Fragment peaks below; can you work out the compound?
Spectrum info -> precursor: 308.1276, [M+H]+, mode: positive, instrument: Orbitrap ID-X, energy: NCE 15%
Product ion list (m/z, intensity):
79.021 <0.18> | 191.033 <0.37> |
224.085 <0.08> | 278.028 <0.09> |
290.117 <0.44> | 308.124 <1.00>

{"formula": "C19H17NO3", "groups": "amide; benzene ring", "smiles": "Cc1cc(C)c(NC(=O)c2cc3ccccc3c(=O)o2)c(C)c1"}
